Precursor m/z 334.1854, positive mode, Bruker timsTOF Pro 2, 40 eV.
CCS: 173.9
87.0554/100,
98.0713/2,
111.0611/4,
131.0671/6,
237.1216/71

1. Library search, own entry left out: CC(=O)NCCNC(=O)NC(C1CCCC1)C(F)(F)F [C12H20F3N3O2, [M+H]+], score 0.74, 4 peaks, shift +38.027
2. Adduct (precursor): [M+H]+
3. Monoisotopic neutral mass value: 333.1776
4. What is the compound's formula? C14H22F3N5O
5. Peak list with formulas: 237.1216 C10H16F3N2O+; 131.0671 C7H9F2+; 87.0554 C3H7N2O+
6. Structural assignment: CCc1nncn1CCNC(=O)NC1CCCC(C(F)(F)F)C1
